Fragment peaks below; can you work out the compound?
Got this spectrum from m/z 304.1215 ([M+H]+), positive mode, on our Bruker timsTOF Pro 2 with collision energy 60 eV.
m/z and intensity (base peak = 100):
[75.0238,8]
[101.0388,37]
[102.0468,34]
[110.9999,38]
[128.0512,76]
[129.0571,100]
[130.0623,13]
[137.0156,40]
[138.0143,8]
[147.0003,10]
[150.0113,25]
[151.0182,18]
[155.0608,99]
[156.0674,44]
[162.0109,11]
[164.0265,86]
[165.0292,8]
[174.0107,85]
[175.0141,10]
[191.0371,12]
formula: C16H18ClN3O
groups: alcohol, tertiary amine, benzene ring, piperidine, pyrazole, aryl chloride
smiles: OC12CC1CCN(Cc1c[nH]nc1-c1cccc(Cl)c1)C2
